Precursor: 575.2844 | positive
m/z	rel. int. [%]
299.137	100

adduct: [2M+Na]+
formula: C15H20N2O3
precursor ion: C30H40N4NaO6+
instrument: Bruker timsTOF Pro 2
collision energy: 20/40/60 eV combined
ccs: 247.0
